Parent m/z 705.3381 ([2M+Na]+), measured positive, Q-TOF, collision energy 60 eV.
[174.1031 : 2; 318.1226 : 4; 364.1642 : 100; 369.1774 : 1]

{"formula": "C19H23N3O3", "smiles": "CCOC(=O)C(Cc1ccccc1)N(C(=O)c1cnn(C)c1)C1CC1"}
